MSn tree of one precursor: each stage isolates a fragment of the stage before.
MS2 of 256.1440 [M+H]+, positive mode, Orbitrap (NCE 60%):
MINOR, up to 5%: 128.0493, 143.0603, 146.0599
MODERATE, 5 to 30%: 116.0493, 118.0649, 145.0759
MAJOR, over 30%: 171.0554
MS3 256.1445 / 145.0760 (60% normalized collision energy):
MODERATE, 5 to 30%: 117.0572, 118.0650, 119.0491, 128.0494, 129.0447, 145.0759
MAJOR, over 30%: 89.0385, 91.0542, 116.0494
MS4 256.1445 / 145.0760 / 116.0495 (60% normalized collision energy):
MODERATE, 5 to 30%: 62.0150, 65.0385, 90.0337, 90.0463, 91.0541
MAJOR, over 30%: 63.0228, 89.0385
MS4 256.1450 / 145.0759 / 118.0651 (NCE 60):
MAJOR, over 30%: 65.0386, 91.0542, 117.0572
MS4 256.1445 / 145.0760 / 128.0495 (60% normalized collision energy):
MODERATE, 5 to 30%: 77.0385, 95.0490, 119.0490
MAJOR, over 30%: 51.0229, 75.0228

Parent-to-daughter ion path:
C15H18N3O+, minus C6H9NO gives C9H9N2+, minus CH3N gives C8H6N+
C15H18N3O+, minus C6H9NO gives C9H9N2+, minus CHN gives C8H8N+
C15H18N3O+, minus C6H9NO gives C9H9N2+, minus H3N gives C9H6N+
Based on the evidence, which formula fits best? C15H17N3O. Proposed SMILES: c1c(NC(=O)NC2CCCC2)cnc2ccccc12.
